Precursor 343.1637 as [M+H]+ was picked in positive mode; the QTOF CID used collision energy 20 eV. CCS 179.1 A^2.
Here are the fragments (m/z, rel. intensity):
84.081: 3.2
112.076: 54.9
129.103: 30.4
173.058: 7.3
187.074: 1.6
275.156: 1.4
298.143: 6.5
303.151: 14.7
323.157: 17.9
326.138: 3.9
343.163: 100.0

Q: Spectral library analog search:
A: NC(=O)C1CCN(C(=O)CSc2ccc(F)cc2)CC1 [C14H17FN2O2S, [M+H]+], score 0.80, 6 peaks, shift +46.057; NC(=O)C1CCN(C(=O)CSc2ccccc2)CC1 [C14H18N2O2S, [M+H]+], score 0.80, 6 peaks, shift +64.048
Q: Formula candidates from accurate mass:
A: C17H21F3N2O2 (+2.7 ppm), C7H19F5N8O2 (+3.8 ppm), C15H26N4OS2 (+4.7 ppm); 57 CHNOPSFCl formulas within 10 ppm
Q: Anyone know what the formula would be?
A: C17H21F3N2O2
Q: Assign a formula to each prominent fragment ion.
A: 326.138 C17H19F3NO2+; 323.157 C17H21F2N2O2+; 303.151 C17H20FN2O2+; 298.143 C16H19F3NO+; 173.058 C9H8F3+; 129.103 C6H13N2O+; 112.076 C6H10NO+; 84.081 C5H10N+
Q: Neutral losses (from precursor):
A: H3N (ammonia) to 326.138, FH (hydrogen fluoride) to 323.157, CH3NO (formamide (or NH3 + CO)) to 298.143
Q: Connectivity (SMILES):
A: CC(CC(=O)N1CCC(C(N)=O)CC1)c1ccc(C(F)(F)F)cc1
